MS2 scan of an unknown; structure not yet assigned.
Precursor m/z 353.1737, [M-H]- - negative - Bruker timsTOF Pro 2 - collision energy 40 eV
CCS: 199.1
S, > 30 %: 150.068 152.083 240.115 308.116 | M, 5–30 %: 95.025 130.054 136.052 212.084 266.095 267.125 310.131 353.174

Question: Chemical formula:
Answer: C18H22N6O2
Question: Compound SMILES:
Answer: Cc1nc2cc(C(=O)N3CCC(c4nc(N(C)C)no4)CC3)ccc2[nH]1
